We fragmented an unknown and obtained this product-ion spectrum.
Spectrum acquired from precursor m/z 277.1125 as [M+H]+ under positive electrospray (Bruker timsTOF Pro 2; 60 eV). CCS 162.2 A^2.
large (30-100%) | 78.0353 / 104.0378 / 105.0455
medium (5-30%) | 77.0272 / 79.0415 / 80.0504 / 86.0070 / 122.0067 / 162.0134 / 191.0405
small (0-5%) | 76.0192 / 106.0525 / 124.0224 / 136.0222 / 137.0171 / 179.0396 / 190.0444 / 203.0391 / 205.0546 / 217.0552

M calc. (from [M+H]+): 277.1125 - 1.0073 = 276.1052 Da
25 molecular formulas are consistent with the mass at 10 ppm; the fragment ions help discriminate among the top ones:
C10H17FN4O2S -1.5 ppm, 92%
C13H16N4OS +2.7 ppm, 100%
C11H21N2O2PS -3.3 ppm, 92%
best_formula=C13H16N4OS ppm_error=+2.7 rdbe=8
Peak-by-peak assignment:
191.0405 C8H7N4S+, loss of C5H10O
190.0444 C9H8N3S+, loss of morpholine (C4H9NO)
162.0134 C7H4N3S+, loss of C6H13NO
137.0171 C6H5N2S+, loss of C7H12N2O
80.0504 C5H6N+, loss of C8H11N3OS
78.0353 C5H4N+, loss of C8H13N3OS
77.0272 C5H3N+, loss of C8H14N3OS
Matched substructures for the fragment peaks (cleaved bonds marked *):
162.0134 *c1nnc(-c2ccccn2)s1
80.0504 *c1ccccn1
78.0353 *c1ccccn1
77.0272 *c1ccccn1
It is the C13H16N4OS compound drawn as CCC1CN(c2nnc(-c3ccccn3)s2)CCO1.
